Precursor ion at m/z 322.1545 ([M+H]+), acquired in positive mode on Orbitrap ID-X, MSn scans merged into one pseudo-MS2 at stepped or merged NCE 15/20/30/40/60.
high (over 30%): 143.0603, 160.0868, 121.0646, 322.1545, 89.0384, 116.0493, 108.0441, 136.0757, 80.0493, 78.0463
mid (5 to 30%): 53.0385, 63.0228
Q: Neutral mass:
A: 321.1477
Q: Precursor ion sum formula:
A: C19H20N3O2+
Q: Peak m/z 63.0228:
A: C5H3+
Q: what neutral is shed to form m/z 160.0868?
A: C10H10O2
Q: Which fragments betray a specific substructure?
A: 121.0646 = methoxybenzyl
Q: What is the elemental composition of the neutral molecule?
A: C19H19N3O2
Q: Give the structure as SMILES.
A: COc1ccc(CCC(=O)NN=Cc2c[nH]c3ccccc23)cc1
